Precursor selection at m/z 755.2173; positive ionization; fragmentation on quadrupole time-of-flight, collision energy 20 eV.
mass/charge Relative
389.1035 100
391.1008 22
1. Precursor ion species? [2M+Na]+
2. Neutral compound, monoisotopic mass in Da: 366.1135
3. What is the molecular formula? C21H19ClN2O2
4. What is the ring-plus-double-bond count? 13
